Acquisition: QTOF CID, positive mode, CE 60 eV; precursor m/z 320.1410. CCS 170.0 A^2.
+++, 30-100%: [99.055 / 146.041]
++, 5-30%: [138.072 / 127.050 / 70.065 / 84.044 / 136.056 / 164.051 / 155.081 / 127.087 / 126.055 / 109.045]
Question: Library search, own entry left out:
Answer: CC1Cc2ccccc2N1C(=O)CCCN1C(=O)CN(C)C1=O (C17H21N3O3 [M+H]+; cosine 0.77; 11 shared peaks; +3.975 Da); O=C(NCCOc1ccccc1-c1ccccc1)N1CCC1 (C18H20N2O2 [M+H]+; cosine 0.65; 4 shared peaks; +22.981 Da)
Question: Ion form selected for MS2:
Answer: [M+H]+
Question: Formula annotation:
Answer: C16H18FN3O3
Question: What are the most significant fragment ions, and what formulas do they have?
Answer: 146.041 C9H5FN+; 138.072 C8H9FN+; 99.055 C4H7N2O+
Question: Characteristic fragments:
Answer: 109.045 = fluorobenzyl
Question: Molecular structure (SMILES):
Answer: CN1CC(=O)N(CCCC(=O)N2CCc3cccc(F)c32)C1=O
Question: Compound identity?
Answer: 3-[4-(7-fluoro-2,3-dihydro-1H-indol-1-yl)-4-oxobutyl]-1-methylimidazolidine-2,4-dione
